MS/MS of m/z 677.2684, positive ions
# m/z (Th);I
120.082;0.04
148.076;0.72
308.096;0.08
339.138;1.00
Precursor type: [2M+H]+. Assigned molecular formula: C16H22N2O4S. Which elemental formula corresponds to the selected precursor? C32H45N4O8S2+. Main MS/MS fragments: 308.096 C15H18NO4S+, 148.076 C9H10NO+, 120.082 C8H10N+. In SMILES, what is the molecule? CNC(=O)c1ccc(CNC(=O)C(C)(C)S(=O)(=O)C2CC2)cc1. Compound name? 4-{[2-(cyclopropanesulfonyl)-2-methylpropanamido]methyl}-N-methylbenzamide. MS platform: Bruker timsTOF Pro 2. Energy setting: 40 eV. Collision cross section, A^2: 243.2.
